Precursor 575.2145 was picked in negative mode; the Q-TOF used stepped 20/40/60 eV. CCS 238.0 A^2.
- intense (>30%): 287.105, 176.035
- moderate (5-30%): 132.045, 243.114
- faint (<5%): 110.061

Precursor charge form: [2M-H]-. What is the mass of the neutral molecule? 288.1110. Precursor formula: C30H31N4O8-. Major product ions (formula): 287.105 C15H15N2O4-, 243.114 C14H15N2O2-, 176.035 C9H6NO3-, 132.045 C8H6NO-, 110.061 C6H8NO-. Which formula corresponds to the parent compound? C15H16N2O4. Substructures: carboxylic acid; amide; nitrile; benzene ring. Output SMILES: O1CCC(C#N)(C(=O)Nc2ccc(C)c(C(=O)O)c2)CC1. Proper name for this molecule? 5-(4-cyanooxane-4-amido)-2-methylbenzoic acid.
